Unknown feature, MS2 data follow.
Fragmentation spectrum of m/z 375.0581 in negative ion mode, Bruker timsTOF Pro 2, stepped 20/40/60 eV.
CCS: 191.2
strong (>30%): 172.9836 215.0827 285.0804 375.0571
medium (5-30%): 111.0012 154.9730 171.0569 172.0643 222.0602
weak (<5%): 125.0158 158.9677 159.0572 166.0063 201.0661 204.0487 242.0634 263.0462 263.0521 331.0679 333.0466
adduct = [M-H]-
formula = C18H17ClN2O3S
groups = amide; benzene ring; aryl chloride
name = N-(1-acetyl-2,3-dihydro-1H-indol-5-yl)-2-(4-chlorobenzenesulfinyl)acetamide
smiles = CC(=O)N1CCc2cc(NC(=O)CS(=O)c3ccc(Cl)cc3)ccc21
